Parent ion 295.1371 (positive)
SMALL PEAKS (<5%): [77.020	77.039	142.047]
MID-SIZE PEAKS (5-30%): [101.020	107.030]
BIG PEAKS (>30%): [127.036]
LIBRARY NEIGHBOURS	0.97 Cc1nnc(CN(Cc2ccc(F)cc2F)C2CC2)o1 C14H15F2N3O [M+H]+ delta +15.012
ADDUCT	[M+H]+
NEUTRAL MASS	294.1292
FORMULA	C14H16F2N4O
FRAGMENTS	127.036 C7H5F2+; 107.030 C7H4F+
GROUPS	alcohol, tertiary amine, benzene ring, pyrrolidine, aryl fluoride
SMILES	OC1(Cn2ccnn2)CCN(Cc2c(F)cccc2F)C1
INSTRUMENT	Bruker timsTOF Pro 2
COLLISION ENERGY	60 eV
CCS	160.6
